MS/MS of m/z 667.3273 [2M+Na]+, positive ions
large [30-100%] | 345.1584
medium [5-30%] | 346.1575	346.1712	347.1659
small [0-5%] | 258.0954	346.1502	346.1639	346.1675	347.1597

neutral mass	322.1693
formula	C17H23FN2O3
fragments	345.1584 C17H23FN2NaO3+
instrument	Bruker timsTOF Pro 2
collision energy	60 eV
ccs	264.4
